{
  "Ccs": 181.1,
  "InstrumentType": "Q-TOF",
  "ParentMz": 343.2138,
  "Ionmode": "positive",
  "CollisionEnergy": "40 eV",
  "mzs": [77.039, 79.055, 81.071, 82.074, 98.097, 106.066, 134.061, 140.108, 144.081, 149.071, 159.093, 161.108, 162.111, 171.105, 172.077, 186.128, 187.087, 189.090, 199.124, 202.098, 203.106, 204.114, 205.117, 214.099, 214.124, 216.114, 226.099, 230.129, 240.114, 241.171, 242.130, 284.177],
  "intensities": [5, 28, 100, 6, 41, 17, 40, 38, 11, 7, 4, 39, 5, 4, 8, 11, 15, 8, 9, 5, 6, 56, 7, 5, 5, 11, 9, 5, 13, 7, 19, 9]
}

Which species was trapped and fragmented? [M+H]+. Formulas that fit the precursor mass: C16H27FN4O3 (-0.6 ppm), C12H26N10S (+0.8 ppm), C19H26N4O2 (+2.8 ppm); 33 CHNOPSFCl formulas within 10 ppm. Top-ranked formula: C19H26N4O2. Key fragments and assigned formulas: 204.114 C11H14N3O+; 98.097 C6H12N+; 81.071 C6H9+. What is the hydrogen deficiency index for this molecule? 9. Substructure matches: amide, aniline nitrogen, benzene ring. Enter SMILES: CCc1noc(-c2ccc(C)c(NC3CCC(NC(C)=O)CC3)c2)n1.
